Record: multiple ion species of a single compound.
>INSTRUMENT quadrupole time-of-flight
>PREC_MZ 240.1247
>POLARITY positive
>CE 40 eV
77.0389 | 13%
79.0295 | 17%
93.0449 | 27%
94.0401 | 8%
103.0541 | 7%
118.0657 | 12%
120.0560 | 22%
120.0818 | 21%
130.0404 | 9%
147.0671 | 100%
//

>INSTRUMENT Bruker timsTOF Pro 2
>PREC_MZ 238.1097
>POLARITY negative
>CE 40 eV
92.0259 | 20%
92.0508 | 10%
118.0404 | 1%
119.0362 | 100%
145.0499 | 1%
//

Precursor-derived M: 239.1174 from 240.1247 as [M+H]+; 239.1170 from 238.1097 as [M-H]-.
Formula	C13H13N5
Fragments	from the [M-H]- precursor, 119.0362 C5H3N4-; 92.0508 C6H6N-; 92.0259 C4H2N3-
Smiles	N#Cc1nccnc1NCCNc1ccccc1
